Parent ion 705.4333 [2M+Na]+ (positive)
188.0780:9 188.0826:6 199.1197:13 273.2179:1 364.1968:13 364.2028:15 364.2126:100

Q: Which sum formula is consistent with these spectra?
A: C19H27N5O
Q: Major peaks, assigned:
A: 188.0826 C10H10N3O+; 188.0780 C8H11N3NaO+
Q: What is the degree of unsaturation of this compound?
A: 9
Q: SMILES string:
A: Cc1ccccc1N1CCN(C(=O)Nc2cn(C)nc2C(C)C)CC1
Q: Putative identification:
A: N-[1-methyl-3-(propan-2-yl)-1H-pyrazol-4-yl]-4-(2-methylphenyl)piperazine-1-carboxamide
Q: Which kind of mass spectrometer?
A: Bruker timsTOF Pro 2
Q: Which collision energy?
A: 60 eV
Q: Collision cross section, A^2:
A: 286.1
